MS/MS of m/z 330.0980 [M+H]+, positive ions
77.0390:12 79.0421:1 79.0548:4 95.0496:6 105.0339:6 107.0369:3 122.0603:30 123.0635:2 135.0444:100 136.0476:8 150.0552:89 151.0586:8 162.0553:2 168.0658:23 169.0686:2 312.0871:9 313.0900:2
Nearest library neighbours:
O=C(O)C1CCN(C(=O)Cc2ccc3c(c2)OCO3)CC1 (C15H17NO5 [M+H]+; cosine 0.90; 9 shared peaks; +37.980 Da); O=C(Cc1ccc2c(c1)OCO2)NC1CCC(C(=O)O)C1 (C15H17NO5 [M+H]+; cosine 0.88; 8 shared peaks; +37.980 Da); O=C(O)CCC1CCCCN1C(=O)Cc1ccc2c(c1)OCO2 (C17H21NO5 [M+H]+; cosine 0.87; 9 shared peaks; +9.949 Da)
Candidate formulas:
C17H15NO6 (+2.4 ppm), C9H19N3O8S (+4.4 ppm), C18H16FNO2S (+6.5 ppm), C12H13F2N5O4 (-8.6 ppm), C13H17ClFN5S (+9.1 ppm); 62 CHNOPSFCl formulas within 10 ppm
Proposed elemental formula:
C17H15NO6
Fragmentation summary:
312.0871 C17H14NO5+; 168.0658 C8H10NO3+; 150.0552 C8H8NO2+; 135.0444 C8H7O2+; 122.0603 C7H8NO+; 105.0339 C7H5O+; 95.0496 C6H7O+; 77.0390 C6H5+
Proposed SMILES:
COc1ccc(NC(=O)Cc2ccc3c(c2)OCO3)c(C(=O)O)c1
MS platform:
Bruker timsTOF Pro 2
Energy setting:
stepped 20/40/60 eV
Collision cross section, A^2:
258.2
